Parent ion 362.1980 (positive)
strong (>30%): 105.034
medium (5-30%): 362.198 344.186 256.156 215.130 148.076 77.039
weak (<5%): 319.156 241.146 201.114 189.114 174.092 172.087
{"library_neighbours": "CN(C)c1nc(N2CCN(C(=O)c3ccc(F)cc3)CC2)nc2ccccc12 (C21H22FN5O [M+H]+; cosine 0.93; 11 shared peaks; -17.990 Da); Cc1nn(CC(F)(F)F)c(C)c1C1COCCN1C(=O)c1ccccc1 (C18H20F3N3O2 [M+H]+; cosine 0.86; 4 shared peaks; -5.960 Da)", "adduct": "[M+H]+", "formula": "C21H23N5O", "fragments": "256.156 C14H18N5+, 215.130 C12H15N4+, 148.076 C9H10NO+, 105.034 C7H5O+, 77.039 C6H5+", "diagnostic_ions": "105.034 = benzoyl; 77.039 = phenyl", "groups": "amide; benzene ring; piperazine; pyrimidine", "smiles": "CN(C)c1nc(N2CCN(C(=O)c3ccccc3)CC2)nc2ccccc12", "instrument": "Bruker timsTOF Pro 2", "collision_energy": "40 eV", "ccs": "185.9"}
